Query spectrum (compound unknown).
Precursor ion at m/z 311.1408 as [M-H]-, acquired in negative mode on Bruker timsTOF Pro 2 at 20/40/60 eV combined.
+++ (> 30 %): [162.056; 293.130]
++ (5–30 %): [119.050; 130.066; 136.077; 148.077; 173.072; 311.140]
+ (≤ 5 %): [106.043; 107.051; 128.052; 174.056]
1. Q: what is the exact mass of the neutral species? 312.1474
2. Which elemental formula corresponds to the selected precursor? C18H19N2O3-
3. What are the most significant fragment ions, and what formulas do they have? 293.130 C18H17N2O2-; 162.056 C9H8NO2-; 136.077 C8H10NO-; 130.066 C9H8N-; 119.050 C8H7O-
4. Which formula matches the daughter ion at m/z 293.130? C18H17N2O2-
5. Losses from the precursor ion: H2O (water) to 293.130
6. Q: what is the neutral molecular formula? C18H20N2O3
7. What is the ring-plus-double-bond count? 10
8. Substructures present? phenol; alcohol; urea; benzene ring
9. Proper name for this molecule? 3-[(1S,2R)-2-hydroxy-2,3-dihydro-1H-inden-1-yl]-1-[2-(3-hydroxyphenyl)ethyl]urea
10. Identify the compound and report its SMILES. O=C(NCCc1cccc(O)c1)NC1c2ccccc2CC1O
